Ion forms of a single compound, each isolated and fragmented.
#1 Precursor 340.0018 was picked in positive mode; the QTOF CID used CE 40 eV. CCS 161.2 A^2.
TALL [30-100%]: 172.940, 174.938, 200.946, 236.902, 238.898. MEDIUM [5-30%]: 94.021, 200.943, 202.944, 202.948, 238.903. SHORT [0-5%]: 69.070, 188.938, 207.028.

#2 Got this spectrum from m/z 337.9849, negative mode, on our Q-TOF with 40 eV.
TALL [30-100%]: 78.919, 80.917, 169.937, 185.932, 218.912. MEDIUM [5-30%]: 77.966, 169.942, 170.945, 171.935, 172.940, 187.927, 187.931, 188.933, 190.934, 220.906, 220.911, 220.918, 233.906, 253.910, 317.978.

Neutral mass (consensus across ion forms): 338.9945 from 340.0018 as [M+H]+; 338.9922 from 337.9849 as [M-H]-
FORMULA: C11H15BrFNO3S
FRAGMENTS: from the [M-H]- precursor, 317.978 C11H13BrNO3S-; 218.912 C6H4BrO2S-; 172.940 C6H3BrF-; 78.919 Br-; 77.966 NO2S-
SMILES: CC(C)C(CO)NS(=O)(=O)c1cc(Br)ccc1F
NAME: 5-bromo-2-fluoro-N-[(2S)-1-hydroxy-3-methylbutan-2-yl]benzene-1-sulfonamide
